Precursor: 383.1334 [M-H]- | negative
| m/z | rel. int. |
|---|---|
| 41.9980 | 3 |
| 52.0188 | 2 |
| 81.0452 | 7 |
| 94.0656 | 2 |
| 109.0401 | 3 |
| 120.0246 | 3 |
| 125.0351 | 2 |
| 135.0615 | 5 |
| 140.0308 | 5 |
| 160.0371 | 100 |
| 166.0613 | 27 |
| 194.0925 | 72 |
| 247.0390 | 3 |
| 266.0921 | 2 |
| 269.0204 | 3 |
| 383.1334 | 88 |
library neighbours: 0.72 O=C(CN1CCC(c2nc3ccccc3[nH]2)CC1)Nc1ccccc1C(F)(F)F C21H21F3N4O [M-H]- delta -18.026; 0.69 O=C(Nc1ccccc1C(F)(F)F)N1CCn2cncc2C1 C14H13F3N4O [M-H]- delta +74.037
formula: C17H19F3N4O3
fragments: 194.0925 C9H12N3O2-, 166.0613 C7H8N3O2-, 160.0371 C7H5F3N-, 140.0308 C7H4F2N-, 81.0452 C4H5N2-
smiles: CN1C(=O)NC2(CCN(CC(=O)Nc3ccccc3C(F)(F)F)CC2)C1=O
instrument: Orbitrap ID-X
collision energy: merged NCE 20/45/60
